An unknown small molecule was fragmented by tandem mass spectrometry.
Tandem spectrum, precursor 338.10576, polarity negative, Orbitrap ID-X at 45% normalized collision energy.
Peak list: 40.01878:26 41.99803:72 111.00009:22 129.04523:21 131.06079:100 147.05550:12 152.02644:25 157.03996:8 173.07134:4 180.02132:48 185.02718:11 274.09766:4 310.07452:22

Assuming [M-H]-, what neutral mass results? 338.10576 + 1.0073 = 339.1130 Da.
Taking C19H18ClN3O from the 34 candidates at 5 ppm (-2.4 ppm error, RDBE 12).
Proposed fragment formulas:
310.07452 C17H13ClN3O-, loss of ethylene (C2H4)
180.02132 C9H7ClNO-, loss of C10H10N2
152.02644 C8H7ClN-, loss of C11H10N2O
131.06079 C8H7N2-, loss of C11H10ClNO
111.00009 C6H4Cl-, loss of C13H13N3O
41.99803 CNO-, loss of C18H17ClN2; cyanate
40.01878 C2H2N-, loss of C17H15ClN2O
All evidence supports C19H18ClN3O with the connectivity O=C(Cc1c[nH]c2ncccc12)NC1(c2ccc(Cl)cc2)CCC1.
